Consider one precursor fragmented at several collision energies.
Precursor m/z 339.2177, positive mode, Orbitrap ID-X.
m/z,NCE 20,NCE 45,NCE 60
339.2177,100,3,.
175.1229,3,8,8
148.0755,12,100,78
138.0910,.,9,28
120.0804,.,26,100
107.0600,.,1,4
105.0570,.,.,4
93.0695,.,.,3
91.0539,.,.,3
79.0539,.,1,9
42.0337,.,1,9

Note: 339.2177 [C20H27N4O+] is the top peak at low CE, replaced by 120.0804 [C8H10N+] once the energy is high.
adduct	[M+H]+
fragments	148.0755 C9H10NO+; 120.0804 C8H10N+
formula	C20H26N4O
smiles	CN(C)c1cccc(C(=O)NCC2CCN(c3ccccn3)CC2)c1
